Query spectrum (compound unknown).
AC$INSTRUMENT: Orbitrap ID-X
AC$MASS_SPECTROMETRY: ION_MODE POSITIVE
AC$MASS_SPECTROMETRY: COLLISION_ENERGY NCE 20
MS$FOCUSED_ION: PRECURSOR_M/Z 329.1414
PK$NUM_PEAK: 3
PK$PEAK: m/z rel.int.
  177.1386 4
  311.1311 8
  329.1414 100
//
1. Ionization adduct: [M+H]+
2. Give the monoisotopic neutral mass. 328.1342
3. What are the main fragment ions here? 311.1311 C19H20ClN2+, 177.1386 C11H17N2+
4. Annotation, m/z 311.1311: C19H20ClN2+
5. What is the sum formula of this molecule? C19H21ClN2O
6. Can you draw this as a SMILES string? O=C(Cc1ccc(Cl)cc1)Nc1ccccc1N1CCCCC1
7. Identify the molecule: 2-(4-chlorophenyl)-N-(2-piperidin-1-ylphenyl)acetamide
